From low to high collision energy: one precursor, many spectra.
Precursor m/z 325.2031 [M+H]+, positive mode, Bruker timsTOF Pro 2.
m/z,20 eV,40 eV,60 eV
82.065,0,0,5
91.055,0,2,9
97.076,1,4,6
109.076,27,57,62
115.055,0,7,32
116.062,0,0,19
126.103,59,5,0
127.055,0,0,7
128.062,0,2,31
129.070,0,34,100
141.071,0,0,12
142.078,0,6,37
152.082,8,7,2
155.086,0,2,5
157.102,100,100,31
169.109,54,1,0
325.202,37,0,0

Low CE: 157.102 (C12H13+) most intense. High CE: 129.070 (C10H9+) most intense.
Q: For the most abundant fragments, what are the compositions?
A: 169.109 C7H13N4O+; 157.102 C12H13+; 142.078 C11H10+; 141.071 C11H9+; 129.070 C10H9+; 128.062 C10H8+; 126.103 C6H12N3+; 116.062 C9H8+
Q: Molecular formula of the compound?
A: C19H24N4O
Q: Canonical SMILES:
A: Cn1nccc1CCNC(=O)NC1CC2CCCc3cccc1c32
